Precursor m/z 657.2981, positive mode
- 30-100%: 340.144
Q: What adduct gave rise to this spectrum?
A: [2M+Na]+
Q: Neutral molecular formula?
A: C17H20FN3O2
Q: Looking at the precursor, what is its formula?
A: C34H40F2N6NaO4+
Q: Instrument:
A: Bruker timsTOF Pro 2
Q: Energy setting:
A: 20 eV
Q: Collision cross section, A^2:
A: 263.3
